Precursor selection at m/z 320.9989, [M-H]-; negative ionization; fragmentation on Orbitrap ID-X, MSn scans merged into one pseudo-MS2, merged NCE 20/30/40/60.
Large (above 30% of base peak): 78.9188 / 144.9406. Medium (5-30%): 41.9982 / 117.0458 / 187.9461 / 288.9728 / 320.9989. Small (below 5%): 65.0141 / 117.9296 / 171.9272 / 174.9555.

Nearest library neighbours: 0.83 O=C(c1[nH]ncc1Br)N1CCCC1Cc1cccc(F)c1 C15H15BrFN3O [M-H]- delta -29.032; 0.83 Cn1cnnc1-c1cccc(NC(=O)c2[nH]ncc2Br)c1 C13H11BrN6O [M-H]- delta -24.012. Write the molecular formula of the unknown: C12H11BrN4O2. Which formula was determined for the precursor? C12H10BrN4O2-. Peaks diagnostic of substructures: 78.9188 = bromide; 41.9982 = cyanate. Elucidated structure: COc1ccccc1C=NNC(=O)c1[nH]ncc1Br.
